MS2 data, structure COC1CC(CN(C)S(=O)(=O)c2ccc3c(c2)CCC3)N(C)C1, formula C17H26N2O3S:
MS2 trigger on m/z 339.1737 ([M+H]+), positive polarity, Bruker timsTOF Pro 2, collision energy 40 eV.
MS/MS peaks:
80.050|3% [C5H6N+]
81.058|5% [C5H7N+]
82.065|8% [C5H8N+]
85.065|4% [C5H9O+]
94.066|8% [C6H8N+]
96.082|34% [C6H10N+]
100.076|3% [C5H10NO+]
114.092|11% [C6H12NO+]
117.071|3% [C9H9+]
128.107|100% [C7H14NO+]
181.032|2% [C9H9O2S+]
339.175|2% [C17H27N2O3S+]
Collision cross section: 177.8
